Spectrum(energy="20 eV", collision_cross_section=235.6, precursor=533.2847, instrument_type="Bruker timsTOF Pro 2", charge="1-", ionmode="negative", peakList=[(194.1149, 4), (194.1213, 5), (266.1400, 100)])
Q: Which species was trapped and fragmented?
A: [2M-H]-
Q: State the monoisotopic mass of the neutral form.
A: 267.1471
Q: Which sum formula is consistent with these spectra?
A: C14H21NO4
Q: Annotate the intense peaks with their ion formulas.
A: 266.1400 C14H20NO4-
Q: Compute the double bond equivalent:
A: 5
Q: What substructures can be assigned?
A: carboxylic acid; amide
Q: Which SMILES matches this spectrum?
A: C(=O)(O)CCN(C(=O)C1CC=CC1)C1CCOCC1
